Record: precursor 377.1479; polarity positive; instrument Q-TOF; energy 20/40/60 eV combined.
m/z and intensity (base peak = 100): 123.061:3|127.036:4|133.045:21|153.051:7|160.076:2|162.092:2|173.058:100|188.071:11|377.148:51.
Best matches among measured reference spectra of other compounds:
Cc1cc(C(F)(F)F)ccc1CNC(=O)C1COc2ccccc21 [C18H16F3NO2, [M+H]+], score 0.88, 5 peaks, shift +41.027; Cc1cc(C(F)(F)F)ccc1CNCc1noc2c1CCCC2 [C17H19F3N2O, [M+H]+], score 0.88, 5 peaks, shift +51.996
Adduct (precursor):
[M+H]+
What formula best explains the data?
C20H19F3N2O2
Proposed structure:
C(F)(F)(F)c1ccc(CNC(=O)c2ccc3c(c2)NC(=O)C3(C)C)c(C)c1
